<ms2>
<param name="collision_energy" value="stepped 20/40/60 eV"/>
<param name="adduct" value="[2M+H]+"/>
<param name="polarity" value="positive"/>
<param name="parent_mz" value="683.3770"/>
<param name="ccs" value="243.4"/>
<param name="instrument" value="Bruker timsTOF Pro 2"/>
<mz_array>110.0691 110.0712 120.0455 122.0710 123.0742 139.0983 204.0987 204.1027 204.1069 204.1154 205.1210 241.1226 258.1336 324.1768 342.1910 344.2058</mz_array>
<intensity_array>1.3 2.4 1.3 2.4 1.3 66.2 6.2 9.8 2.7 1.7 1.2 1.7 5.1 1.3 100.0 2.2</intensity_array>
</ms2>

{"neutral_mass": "341.1852", "formula": "C18H23N5O2", "precursor_ion": "C36H47N10O4+", "fragments": "342.1910 C18H24N5O2+, 258.1336 C13H16N5O+, 204.1027 C12H14NO2+, 139.0983 C6H11N4+", "smiles": "N(Cc1nncn1C1CC1)C(=O)c1ccccc1NC(=O)C(C)(C)C", "name": "N-[(4-cyclopropyl-4H-1,2,4-triazol-3-yl)methyl]-2-(2,2-dimethylpropanamido)benzamide"}
